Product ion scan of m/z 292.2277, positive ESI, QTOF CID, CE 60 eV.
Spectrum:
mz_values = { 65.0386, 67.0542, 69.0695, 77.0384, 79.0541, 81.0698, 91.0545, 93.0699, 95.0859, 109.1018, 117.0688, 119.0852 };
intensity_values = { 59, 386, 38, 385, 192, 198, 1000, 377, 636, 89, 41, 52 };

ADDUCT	[M+H]+
FORMULA	C18H29NO2
SMILES	O=C(NC1CCCC12CCOCC2)C1CC12CCCCC2
